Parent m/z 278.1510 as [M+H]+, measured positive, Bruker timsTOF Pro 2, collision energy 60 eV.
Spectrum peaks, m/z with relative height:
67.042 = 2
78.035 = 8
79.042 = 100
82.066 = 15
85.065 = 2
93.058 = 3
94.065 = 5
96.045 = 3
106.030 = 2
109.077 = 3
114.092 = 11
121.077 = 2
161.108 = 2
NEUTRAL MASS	277.1426
PRECURSOR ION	C14H20N3O3+
FRAGMENTS	114.092 C6H12NO+; 82.066 C5H8N+; 79.042 C5H5N+
FORMULA	C14H19N3O3
RDBE	7
GROUPS	amide; methoxy; pyridine; pyrrolidine
SMILES	CNC(=O)C1(COC)CCCN1C(=O)c1ccncc1
